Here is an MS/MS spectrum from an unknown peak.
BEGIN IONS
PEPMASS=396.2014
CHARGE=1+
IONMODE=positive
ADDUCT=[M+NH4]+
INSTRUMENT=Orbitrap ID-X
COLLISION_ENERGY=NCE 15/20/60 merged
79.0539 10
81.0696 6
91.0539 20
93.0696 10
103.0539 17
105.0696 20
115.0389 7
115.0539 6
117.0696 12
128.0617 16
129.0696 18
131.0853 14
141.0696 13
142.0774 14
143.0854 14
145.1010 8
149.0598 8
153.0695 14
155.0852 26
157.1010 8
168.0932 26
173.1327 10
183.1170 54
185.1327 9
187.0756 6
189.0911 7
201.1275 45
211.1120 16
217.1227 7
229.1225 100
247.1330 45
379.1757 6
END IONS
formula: C20H26O7
name: cnicin
smiles: C=C(C(=O)OC1CC(C)=CCCC(CO)=CC2OC(=O)C(=C)C21)C(O)CO
main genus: Centaurea
